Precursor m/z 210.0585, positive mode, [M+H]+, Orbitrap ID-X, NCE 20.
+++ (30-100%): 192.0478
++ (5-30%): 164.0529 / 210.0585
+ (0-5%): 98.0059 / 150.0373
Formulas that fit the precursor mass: C8H5F2N5 (-0.4 ppm), C10H11NO2S (+0.8 ppm), C7H12FNO3S (-4.6 ppm), C5H12ClN5S (+4.9 ppm)
Formula: C10H11NO2S
Annotate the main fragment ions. 192.0478 C10H10NOS+; 164.0529 C9H10NS+; 150.0373 C8H8NS+; 98.0059 C4H4NS+
Determine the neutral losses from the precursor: H2O (water) to 192.0478, CH2O2 (formic acid (or H2O + CO)) to 164.0529
SMILES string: O=C(O)C1C2CCC1(c1cscn1)C2
